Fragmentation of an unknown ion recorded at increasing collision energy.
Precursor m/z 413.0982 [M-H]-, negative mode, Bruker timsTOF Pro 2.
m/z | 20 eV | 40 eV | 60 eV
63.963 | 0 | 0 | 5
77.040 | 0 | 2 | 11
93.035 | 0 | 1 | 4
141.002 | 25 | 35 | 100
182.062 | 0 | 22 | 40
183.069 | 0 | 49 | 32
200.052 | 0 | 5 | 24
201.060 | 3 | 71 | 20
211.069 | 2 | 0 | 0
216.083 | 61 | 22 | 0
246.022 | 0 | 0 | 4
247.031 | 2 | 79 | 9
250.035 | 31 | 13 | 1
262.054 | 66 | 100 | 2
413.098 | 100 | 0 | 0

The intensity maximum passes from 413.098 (C21H18FN2O4S-) at low energy to 141.002 (C6H5O2S-) at high energy.
{"fragments": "262.054 C13H12NO3S-; 141.002 C6H5O2S-; 77.040 C6H5-", "formula": "C21H19FN2O4S", "smiles": "COc1ccccc1N(CC(=O)Nc1cccc(F)c1)S(=O)(=O)c1ccccc1"}
